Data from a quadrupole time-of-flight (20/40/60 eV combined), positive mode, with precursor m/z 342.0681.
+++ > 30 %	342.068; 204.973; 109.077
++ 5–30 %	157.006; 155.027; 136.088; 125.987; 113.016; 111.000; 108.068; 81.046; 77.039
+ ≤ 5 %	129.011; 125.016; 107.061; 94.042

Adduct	[M+H]+
Formula	C14H16ClN3O3S
Smiles	COc1cc(Cl)ccc1S(=O)(=O)N1Cc2c[nH]nc2C(C)C1
